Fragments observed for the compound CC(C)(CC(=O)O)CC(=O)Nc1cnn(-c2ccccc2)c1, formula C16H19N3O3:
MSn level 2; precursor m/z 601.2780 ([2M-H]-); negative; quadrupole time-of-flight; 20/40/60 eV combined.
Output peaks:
229.1348:3 256.1465:25[C15H18N3O-] 282.1256:3[C16H16N3O2-] 300.1367:100[C16H18N3O3-]
Ion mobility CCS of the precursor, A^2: 251.4
